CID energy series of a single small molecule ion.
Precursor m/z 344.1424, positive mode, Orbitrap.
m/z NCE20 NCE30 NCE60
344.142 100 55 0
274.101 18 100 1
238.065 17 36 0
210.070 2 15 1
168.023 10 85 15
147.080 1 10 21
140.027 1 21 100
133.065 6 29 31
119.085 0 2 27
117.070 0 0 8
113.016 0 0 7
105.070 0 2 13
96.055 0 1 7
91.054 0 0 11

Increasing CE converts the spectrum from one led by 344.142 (C18H22N3O2S+) to one led by 140.027 (C5H6N3S+).
Adduct	[M+H]+
Fragments	274.101 C14H16N3OS+; 238.065 C10H12N3O2S+; 210.070 C9H12N3OS+; 168.023 C6H6N3OS+; 147.080 C10H11O+; 140.027 C5H6N3S+; 133.065 C9H9O+; 119.085 C9H11+
Formula	C18H21N3O2S
Smiles	C(Sc1ccc(NC(=O)C(C)C)nn1)C(=O)c1ccc(C)cc1C
